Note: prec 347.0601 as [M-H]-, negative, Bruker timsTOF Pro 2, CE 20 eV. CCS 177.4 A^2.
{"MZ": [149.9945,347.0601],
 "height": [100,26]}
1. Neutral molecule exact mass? 348.0668
2. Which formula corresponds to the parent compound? C13H12F4N4OS
3. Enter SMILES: CCC(NC(=O)Nc1nnc(C(F)F)s1)c1cc(F)ccc1F
